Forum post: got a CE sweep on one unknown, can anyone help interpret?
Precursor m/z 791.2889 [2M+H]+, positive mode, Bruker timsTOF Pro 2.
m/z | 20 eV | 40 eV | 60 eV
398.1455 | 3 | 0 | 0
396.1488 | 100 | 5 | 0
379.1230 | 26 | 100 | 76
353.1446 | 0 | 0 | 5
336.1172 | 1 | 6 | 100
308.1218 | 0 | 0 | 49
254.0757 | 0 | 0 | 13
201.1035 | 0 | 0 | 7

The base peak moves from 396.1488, C20H22N5O2S+, at the lowest energy to 336.1172, C19H18N3OS+, at the highest.
FRAGMENTS	396.1488 C20H22N5O2S+, 336.1172 C19H18N3OS+, 308.1218 C18H18N3S+, 254.0757 C14H12N3S+
FORMULA	C20H21N5O2S
SMILES	CC(C)C(Sc1nnc(-c2ccccc2)n1-c1ccccc1)C(=O)NC(N)=O
